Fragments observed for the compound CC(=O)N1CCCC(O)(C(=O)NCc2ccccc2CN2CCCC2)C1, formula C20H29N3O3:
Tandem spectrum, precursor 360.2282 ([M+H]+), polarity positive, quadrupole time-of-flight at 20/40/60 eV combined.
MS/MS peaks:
100.0761 <0.18>
105.0704 <0.10>
110.0604 <0.09>
118.0655 <0.08>
120.0812 <0.33>
146.0605 <0.22>
247.1446 <0.12>
360.2291 <1.00>
